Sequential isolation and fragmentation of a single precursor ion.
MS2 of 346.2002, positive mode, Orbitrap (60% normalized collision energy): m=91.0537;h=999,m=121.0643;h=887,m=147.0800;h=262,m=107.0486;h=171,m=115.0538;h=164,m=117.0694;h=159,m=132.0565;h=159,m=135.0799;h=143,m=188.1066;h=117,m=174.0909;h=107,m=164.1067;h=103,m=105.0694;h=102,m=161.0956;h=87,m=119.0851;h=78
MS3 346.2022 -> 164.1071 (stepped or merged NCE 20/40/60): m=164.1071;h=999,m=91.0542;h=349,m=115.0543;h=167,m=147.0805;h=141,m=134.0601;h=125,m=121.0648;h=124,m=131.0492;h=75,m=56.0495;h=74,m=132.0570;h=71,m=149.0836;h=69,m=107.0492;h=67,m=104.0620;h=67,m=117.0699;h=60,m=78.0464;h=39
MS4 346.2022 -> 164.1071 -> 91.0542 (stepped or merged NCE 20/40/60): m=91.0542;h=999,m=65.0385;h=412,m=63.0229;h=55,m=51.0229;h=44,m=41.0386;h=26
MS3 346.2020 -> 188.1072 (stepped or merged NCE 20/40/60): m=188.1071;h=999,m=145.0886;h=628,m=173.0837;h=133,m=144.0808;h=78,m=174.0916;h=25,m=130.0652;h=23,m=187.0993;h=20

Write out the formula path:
C20H28NO4+ -(C10H14O3)-> C10H14NO+ -(C3H7NO)-> C7H7+
C20H28NO4+ -(C8H14O3)-> C12H14NO+
- Which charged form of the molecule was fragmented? [M+H]+
- Formula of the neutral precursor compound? C20H27NO4
- What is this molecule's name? 2-{[2-hydroxy-2-(4-methoxyphenyl)-1-methylethyl]amino}-1-(4-methoxyphenyl)-1-propanol
- What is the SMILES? COc1ccc(C(O)C(C)NC(C)C(O)c2ccc(OC)cc2)cc1
